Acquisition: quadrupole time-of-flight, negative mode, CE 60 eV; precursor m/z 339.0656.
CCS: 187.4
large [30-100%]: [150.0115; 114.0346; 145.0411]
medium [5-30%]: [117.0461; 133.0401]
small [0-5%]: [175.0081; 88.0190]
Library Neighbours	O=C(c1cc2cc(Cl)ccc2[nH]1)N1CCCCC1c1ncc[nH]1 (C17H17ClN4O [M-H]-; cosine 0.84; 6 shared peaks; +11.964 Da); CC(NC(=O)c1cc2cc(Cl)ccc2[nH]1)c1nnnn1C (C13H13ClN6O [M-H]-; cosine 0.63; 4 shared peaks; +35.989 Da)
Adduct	[M-H]-
Candidate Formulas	C17H13ClN4O2 (+0.5 ppm), C12H18F2N2O3S2 (+0.5 ppm), C9H16F4N2O5S (+3.7 ppm), C11H14F6O5 (-4.9 ppm), C15H9F5N4 (-5.5 ppm); 115 CHNOPSFCl formulas within 10 ppm
Formula	C17H13ClN4O2
Fragments	175.0081 C9H4ClN2-; 150.0115 C8H5ClN-; 145.0411 C8H5N2O-; 133.0401 C7H5N2O-; 117.0461 C7H5N2-; 114.0346 C8H4N-
Rdbe	13
Smiles	O=C(NCc1ccc2[nH]c(=O)[nH]c2c1)c1cc2ccc(Cl)cc2[nH]1
